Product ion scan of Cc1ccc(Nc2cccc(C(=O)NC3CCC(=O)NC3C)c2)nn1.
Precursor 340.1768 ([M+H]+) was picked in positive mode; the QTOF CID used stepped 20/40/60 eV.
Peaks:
abundant [30-100%]: 340.1773 [C18H22N5O2+], 212.0828 [C12H10N3O+], 184.0878 [C11H10N3+]. less abundant [5-30%]: 156.0690 [C10H8N2+], 143.0618 [C9H7N2+], 183.0797. low abundance [0-5%]: 169.0645 [C12H9O+], 211.0987 [C12H11N4+], 323.1525 [C18H19N4O2+], 116.0498 [C8H6N+], 142.0543 [C9H6N2+], 155.0608 [C10H7N2+].
Collision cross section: 178.9
